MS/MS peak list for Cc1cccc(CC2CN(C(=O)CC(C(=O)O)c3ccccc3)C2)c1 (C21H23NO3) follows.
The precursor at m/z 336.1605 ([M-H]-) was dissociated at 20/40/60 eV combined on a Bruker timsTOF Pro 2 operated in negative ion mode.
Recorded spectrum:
{175.0399, 100%} <C10H7O3->; {336.1605, 57%} <C21H22NO3->; {103.0557, 48%} <C8H7->; {131.0507, 15%} <C9H7O->; {131.0874, 5%} <C10H11->; {292.1722, 3%} <C20H22NO->
